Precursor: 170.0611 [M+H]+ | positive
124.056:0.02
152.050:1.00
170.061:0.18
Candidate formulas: C8H8FNO2 (-0.5 ppm), C3H9ClFN5 (+4.6 ppm)
Which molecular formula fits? C8H8FNO2
Interpreted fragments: 152.050 C8H7FNO+
How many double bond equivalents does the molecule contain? 5
What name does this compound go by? 5-fluoro-2-(methylamino)benzoic acid
Proposed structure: Fc1ccc(NC)c(C(=O)O)c1
MS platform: Orbitrap ID-X
CE: NCE 15
